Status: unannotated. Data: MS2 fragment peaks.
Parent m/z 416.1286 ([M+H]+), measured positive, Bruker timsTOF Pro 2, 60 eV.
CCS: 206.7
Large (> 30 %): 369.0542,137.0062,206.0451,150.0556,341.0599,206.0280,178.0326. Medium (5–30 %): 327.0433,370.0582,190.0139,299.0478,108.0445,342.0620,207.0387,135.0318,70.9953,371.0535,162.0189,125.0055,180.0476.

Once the [M+H]+ adduct is accounted for, M = 416.1286 - 1.0073 = 415.1213 Da.
183 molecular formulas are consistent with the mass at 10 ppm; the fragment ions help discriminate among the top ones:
C17H22FN3O6S 0.0 ppm, 83%
C13H18F5N7OS -0.1 ppm, 88%
C21H17N7OS -0.5 ppm, 83%
C13H21N9O3S2 +1.1 ppm, 91%
C20H21N3O5S +2.7 ppm, 96%
We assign C20H21N3O5S, which fits the MS/MS peaks best (+2.7 ppm; RDBE = 12).
Here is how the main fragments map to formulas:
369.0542 C18H13N2O5S+, loss of C2H9N
341.0599 C17H13N2O4S+, loss of C3H9NO
206.0451 C10H8NO4+, loss of C10H14N2OS
206.0280 C10H8NO2S+, loss of C10H14N2O3
150.0556 C8H8NO2+, loss of C12H14N2O3S
Substructures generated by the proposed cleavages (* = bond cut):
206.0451 *C(=O)Nc1cc(OC)c(OC)cc1C(*)=O
206.0280 *C(=O)c1sc(-c2ccc(C)o2)nc1C
150.0556 *Nc1cc(OC)c(OC)cc1*
Identified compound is N-[4,5-dimethoxy-2-(methylcarbamoyl)phenyl]-4-methyl-2-(5-methylfuran-2-yl)-1,3-thiazole-5-carboxamide; C20H21N3O5S; CNC(=O)c1cc(OC)c(OC)cc1NC(=O)c1sc(-c2ccc(C)o2)nc1C
